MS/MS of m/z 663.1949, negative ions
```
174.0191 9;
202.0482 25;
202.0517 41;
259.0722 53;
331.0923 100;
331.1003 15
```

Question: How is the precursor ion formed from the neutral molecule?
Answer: [2M-H]-
Question: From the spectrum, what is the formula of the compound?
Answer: C16H16N2O6
Question: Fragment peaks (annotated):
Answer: 331.0923 C16H15N2O6-, 259.0722 C13H11N2O4-, 202.0517 C11H8NO3-, 174.0191 C9H4NO3-
Question: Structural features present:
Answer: carboxylic acid; amide; benzene ring
Question: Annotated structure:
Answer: O=C(O)CCN(C)C(=O)c1ncoc1-c1ccc2c(c1)OCCO2
Question: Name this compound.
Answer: 3-{1-[5-(2,3-dihydro-1,4-benzodioxin-6-yl)-1,3-oxazol-4-yl]-N-methylformamido}propanoic acid
Question: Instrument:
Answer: Bruker timsTOF Pro 2
Question: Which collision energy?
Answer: 20/40/60 eV combined
Question: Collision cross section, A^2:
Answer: 238.7
